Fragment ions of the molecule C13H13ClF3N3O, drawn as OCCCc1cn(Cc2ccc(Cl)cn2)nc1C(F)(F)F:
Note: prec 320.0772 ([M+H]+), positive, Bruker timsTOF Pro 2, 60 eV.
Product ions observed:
63.024 5
72.984 16
90.035 86
91.042 41 "C6H5N+"
99.000 62
126.011 100
